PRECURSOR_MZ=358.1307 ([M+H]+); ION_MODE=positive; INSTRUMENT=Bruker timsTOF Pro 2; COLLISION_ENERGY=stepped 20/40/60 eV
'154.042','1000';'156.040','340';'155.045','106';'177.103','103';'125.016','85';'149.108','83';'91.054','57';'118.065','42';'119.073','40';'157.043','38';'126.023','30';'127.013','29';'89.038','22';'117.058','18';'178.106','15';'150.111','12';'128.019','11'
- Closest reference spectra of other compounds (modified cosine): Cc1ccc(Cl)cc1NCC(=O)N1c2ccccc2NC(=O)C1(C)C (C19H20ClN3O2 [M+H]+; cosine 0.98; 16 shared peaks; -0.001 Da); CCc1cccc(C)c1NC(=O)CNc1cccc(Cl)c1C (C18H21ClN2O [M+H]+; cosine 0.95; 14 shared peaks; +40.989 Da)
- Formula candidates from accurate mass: C20H15N5O2 (+2.4 ppm), C19H20ClN3O2 (-2.7 ppm), C14H23ClF3N3S (-5.3 ppm), C17H25ClNO3P (-7.4 ppm), C13H20FN7S2 (+8.0 ppm); 72 CHNOPSFCl formulas within 10 ppm
- Chemical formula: C19H20ClN3O2
- Which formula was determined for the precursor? C19H21ClN3O2+
- Fragment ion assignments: 177.103 C10H13N2O+; 154.042 C8H9ClN+; 149.108 C9H13N2+; 125.016 C7H6Cl+; 119.073 C8H9N+; 118.065 C8H8N+; 91.054 C7H7+
- Structural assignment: Cc1cc(Cl)ccc1NCC(=O)N1c2ccccc2NC(=O)C1(C)C
